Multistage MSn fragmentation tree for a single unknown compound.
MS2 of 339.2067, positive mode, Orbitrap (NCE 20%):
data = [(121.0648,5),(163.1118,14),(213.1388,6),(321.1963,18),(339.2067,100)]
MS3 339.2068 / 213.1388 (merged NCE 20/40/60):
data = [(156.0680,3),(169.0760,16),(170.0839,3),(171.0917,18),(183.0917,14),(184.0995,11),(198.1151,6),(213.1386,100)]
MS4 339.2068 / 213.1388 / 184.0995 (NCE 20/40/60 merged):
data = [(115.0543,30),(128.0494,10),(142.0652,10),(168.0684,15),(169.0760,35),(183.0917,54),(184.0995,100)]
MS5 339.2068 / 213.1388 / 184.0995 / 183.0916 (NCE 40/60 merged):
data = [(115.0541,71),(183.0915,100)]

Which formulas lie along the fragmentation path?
C21H27N2O2+, minus C7H10O2 gives C14H17N2+, minus C2H5 gives C12H12N2+, minus H gives C12H11N2+
Adduct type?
[M+H]+
Which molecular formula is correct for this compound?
C21H26N2O2
Resolved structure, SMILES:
CCC(O)c1nc2ccccc2n1CCCCOc1ccc(C)cc1
